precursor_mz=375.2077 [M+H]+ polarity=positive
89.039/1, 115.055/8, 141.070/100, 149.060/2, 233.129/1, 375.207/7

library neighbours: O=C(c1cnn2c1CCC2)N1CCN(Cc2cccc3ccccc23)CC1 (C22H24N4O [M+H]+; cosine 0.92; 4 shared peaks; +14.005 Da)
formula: C24H26N2O2
precursor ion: C24H27N2O2+
smiles: c1ccc2c(CN3CCN(C(=O)c4ccc(COC)cc4)CC3)cccc2c1
name: 1-[4-(methoxymethyl)benzoyl]-4-[(naphthalen-1-yl)methyl]piperazine
instrument: Bruker timsTOF Pro 2
collision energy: 20/40/60 eV combined
ccs: 201.3
